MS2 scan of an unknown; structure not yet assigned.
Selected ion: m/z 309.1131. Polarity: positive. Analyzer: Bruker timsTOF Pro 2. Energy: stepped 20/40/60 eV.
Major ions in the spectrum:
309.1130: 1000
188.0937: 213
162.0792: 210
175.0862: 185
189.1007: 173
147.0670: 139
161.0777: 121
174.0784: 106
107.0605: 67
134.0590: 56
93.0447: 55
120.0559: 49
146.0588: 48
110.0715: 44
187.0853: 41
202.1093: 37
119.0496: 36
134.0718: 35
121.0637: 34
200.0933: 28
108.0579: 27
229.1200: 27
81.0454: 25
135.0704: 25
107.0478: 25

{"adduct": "[M+H]+", "formula": "C12H16N6O2S", "smiles": "N1(S(C)(=O)=O)CCN(c2cncc(-n3cccn3)n2)CC1", "name": "2-(4-methanesulfonylpiperazin-1-yl)-6-(1H-pyrazol-1-yl)pyrazine"}
